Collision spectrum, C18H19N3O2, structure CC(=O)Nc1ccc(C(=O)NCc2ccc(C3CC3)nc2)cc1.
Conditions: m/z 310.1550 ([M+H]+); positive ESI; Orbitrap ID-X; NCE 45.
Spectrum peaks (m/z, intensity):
big peaks, >30%: 120.0444 [C7H6NO+], 132.0808 [C9H10N+], 162.0550 [C9H8NO2+], 310.1552 [C18H20N3O2+]
mid-size peaks, 5-30%: 117.0573 [C8H7N+], 121.0283, 149.1073 [C9H13N2+], 268.1449 [C16H18N3O+], 292.1450 [C18H18N3O+]
small peaks, <5%: 105.0698, 120.0807 [C8H10N+], 131.0730 [C9H9N+], 147.0917 [C9H11N2+], 150.0913, 250.1341 [C16H16N3+], 251.1182 [C16H15N2O+]
